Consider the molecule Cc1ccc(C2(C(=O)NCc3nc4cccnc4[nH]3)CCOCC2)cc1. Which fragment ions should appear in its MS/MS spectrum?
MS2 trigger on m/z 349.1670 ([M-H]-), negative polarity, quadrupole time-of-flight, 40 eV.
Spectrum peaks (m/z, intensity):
Mass: 118.0408 131.0488 145.0525 148.0516 173.0470 349.1684
I(rel): 13.1 12.0 9.7 4.3 100.0 45.6
ion: [C6H4N3-] [C9H7O-] [C7H5N4-] - [C8H5N4O-] [C20H21N4O2-]
